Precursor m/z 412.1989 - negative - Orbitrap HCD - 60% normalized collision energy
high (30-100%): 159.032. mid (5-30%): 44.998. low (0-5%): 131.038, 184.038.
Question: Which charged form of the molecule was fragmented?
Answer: [M+HCOO]-
Question: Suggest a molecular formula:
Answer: C20H25N5O2
